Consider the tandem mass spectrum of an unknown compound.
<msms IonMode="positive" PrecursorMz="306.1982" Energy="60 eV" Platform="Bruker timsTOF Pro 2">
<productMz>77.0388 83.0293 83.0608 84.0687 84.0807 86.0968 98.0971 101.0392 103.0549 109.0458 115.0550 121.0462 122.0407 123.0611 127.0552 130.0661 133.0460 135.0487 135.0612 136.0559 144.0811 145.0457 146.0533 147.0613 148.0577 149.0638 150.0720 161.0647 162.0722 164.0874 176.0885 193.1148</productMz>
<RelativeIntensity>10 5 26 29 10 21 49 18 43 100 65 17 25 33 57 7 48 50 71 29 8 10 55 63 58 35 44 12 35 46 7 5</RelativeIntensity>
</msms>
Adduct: [M+H]+
Formula: C17H24FN3O
Smiles: N1CCN(CC(=O)N2CCCCC2)C(c2cccc(F)c2)C1
